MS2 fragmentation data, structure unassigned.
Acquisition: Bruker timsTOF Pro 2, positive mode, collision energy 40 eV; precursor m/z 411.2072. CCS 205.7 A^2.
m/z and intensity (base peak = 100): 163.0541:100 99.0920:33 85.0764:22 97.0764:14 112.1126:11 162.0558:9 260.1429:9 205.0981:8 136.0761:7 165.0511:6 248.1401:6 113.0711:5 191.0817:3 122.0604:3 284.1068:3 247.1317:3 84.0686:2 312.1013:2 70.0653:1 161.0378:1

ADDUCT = [M+H]+
FORMULA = C19H30N4O4S
SMILES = c1(OC)ccc(NC(=O)CN2CCN(S(=O)(=O)N3CCCCCC3)CC2)cc1
